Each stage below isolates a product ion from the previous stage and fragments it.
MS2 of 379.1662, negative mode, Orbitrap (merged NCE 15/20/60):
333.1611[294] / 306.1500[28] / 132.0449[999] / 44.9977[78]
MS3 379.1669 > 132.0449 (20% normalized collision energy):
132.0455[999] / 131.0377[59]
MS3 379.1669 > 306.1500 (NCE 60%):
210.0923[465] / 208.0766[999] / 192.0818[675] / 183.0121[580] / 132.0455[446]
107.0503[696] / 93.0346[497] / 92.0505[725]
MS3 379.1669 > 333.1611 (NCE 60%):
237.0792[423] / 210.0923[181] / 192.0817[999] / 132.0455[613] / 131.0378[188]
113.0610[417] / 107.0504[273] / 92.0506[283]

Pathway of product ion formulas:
C22H23N2O4- -(C14H17NO3)-> C8H6NO-
C22H23N2O4- -(C2H3NO2)-> C20H20NO2-
C22H23N2O4- -(CH2O2)-> C21H21N2O2-
{"adduct": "[M+HCOO]-", "formula": "C21H22N2O2", "smiles": "C(=O)(Nc1cccc(COc2ccc(CC#N)cc2)c1)C1CCCC1"}
